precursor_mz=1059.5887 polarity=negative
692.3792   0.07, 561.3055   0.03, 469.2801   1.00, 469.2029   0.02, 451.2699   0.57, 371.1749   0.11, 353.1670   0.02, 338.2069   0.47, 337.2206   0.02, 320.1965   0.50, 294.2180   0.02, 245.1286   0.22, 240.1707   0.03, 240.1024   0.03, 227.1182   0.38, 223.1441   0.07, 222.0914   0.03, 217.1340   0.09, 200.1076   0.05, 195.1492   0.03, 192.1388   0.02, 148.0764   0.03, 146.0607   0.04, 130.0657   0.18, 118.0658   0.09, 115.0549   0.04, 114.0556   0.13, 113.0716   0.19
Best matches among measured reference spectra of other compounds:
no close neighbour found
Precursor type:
[M+HCOO]-
Based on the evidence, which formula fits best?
C58H78N8O8
Interpreted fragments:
320.1965 C17H26N3O3-; 223.1441 C12H19N2O2-
Double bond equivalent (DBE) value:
24
What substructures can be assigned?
amide; secondary amine; benzene ring; pyrrolidine; alkyne
Canonical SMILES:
CNC(C)C(=O)NC(C(=O)N1CCCC1C(=O)NC1c2ccccc2CC1OCC#CC#CCOC1Cc2ccccc2C1NC(=O)C1CCCN1C(=O)C(NC(=O)C(C)NC)C1CCCCC1)C1CCCCC1
Instrument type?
Orbitrap ID-X
Which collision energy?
NCE 15/20/60 merged
